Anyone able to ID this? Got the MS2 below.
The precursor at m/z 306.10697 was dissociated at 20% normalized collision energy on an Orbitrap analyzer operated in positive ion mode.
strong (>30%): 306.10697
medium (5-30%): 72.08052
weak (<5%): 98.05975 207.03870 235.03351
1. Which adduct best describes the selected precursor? [M+H]+
2. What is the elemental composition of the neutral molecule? C15H16FN3OS
3. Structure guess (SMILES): O=C(Cc1csc(Nc2ccc(F)cc2)n1)N1CCCC1
